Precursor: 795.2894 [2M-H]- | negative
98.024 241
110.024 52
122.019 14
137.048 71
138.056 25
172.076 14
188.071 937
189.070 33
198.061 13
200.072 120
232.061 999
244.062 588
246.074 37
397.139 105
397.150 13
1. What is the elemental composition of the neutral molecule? C21H22N2O6
2. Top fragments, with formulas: 397.139 C21H21N2O6-; 244.062 C13H10NO4-; 232.061 C12H10NO4-; 200.072 C12H10NO2-; 188.071 C11H10NO2-; 110.024 C5H4NO2-; 98.024 C4H4NO2-
3. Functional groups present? carboxylic acid; amide; lactam; methoxy; benzene ring
4. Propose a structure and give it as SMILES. COc1ccc(N2CC(C(=O)NCc3cccc(C(=O)O)c3)CC2=O)cc1OC
5. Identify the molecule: 3-({[1-(3,4-dimethoxyphenyl)-5-oxopyrrolidin-3-yl]formamido}methyl)benzoic acid
6. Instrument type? Bruker timsTOF Pro 2
7. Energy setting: 60 eV
8. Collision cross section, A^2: 275.7
